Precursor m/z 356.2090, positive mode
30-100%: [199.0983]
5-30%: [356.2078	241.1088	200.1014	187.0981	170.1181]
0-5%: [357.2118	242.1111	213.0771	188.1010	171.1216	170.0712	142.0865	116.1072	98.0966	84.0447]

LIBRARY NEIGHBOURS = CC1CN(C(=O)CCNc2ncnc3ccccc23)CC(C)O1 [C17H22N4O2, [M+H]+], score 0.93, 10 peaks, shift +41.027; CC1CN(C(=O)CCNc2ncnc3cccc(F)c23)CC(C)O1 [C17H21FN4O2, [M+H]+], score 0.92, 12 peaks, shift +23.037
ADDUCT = [M+H]+
FORMULA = C19H25N5O2
PRECURSOR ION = C19H26N5O2+
SMILES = N(CCC(=O)N1CC(C)OC(C)C1)c1cc(C)nc(-c2ccncc2)n1
NAME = 1-(2,6-dimethylmorpholin-4-yl)-3-{[6-methyl-2-(pyridin-4-yl)pyrimidin-4-yl]amino}propan-1-one
INSTRUMENT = Bruker timsTOF Pro 2
COLLISION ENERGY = 40 eV
CCS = 199.8
